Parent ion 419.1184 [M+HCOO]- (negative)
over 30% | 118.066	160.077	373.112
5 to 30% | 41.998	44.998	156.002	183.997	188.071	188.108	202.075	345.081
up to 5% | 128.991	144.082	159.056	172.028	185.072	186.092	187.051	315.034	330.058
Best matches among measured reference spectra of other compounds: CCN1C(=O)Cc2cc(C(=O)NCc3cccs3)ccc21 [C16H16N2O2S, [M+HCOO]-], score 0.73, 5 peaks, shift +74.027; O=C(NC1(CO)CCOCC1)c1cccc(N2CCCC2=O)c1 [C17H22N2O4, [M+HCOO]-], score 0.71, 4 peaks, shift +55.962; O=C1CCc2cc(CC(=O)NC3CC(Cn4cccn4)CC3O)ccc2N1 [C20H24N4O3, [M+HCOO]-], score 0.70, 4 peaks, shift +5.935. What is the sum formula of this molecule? C20H20ClFN2O2. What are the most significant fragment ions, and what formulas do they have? 373.112 C20H19ClFN2O2-, 160.077 C10H10NO-, 118.066 C8H8N-. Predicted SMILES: CC(=O)Nc1ccc(C2(C(=O)NCc3ccc(F)c(Cl)c3)CCC2)cc1. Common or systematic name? N-[(3-CHLORO-4-FLUOROPHENYL)METHYL]-1-(4-ACETAMIDOPHENYL)CYCLOBUTANE-1-CARBOXAMIDE. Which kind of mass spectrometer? Orbitrap ID-X, MSn scans merged into one pseudo-MS2. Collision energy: NCE 15/20/40/60 merged.
